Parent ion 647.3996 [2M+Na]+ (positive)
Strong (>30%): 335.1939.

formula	C16H28N2O4
smiles	COC(=O)C1CCCCCC1NC(=O)NC1CCC(O)CC1
instrument	Bruker timsTOF Pro 2
collision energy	60 eV
ccs	264.5
